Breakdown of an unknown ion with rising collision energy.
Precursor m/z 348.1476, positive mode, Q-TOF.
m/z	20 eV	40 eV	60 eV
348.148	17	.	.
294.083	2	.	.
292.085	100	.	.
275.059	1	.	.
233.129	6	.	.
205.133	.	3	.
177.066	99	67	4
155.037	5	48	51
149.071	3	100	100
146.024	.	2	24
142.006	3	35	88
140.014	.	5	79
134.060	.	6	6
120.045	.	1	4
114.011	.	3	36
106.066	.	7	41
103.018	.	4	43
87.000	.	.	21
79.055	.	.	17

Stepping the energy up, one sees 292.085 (C14H15ClN3O2+) lose its lead to 149.071 (C8H9N2O+).
1. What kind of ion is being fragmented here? [M+H]+
2. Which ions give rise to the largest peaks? 292.085 C14H15ClN3O2+, 177.066 C9H9N2O2+, 155.037 C7H8ClN2+, 149.071 C8H9N2O+, 142.006 C6H5ClNO+, 140.014 C9H2NO+, 114.011 C5H5ClN+, 106.066 C7H8N+
3. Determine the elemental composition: C18H22ClN3O2
4. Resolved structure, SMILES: CN(C(=O)c1cc(Cl)cn1C)c1ccc(C(=O)NC(C)(C)C)cc1
5. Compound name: N-[4-(tert-butylcarbamoyl)phenyl]-4-chloro-N,1-dimethyl-1H-pyrrole-2-carboxamide
